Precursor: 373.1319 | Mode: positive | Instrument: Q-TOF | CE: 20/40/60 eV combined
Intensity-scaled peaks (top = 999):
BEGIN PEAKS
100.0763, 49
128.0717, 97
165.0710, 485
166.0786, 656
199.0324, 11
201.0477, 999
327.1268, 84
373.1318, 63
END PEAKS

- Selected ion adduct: [M+H]+
- Predicted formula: C20H21ClN2O3
- Known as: (2R)-1-({[(3-chlorophenyl)(phenyl)methyl]carbamoyl}methyl)pyrrolidine-2-carboxylic acid
- Propose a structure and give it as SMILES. O=C(CN1CCCC1C(=O)O)NC(c1ccccc1)c1cccc(Cl)c1
